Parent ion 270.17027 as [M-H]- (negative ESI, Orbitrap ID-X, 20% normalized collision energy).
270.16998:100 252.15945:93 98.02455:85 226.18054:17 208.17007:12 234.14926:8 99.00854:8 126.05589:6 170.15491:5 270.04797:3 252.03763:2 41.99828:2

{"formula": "C14H25NO4", "precursor_ion": "C14H24NO4-", "fragments": "252.15945 C14H22NO3-, 234.14926 C14H20NO2-, 226.18054 C13H24NO2-, 208.17007 C13H22NO-, 170.15491 C10H20NO-, 126.05589 C6H8NO2-, 99.00854 C4H3O3-, 98.02455 C4H4NO2-", "rdbe": "3", "groups": "carboxylic acid; amide; ketone", "smiles": "CCCCCCCC(=O)C(C)NC(=O)CCC(=O)O", "name": "4-oxo-4-(3-oxodecan-2-ylamino)butanoic acid"}
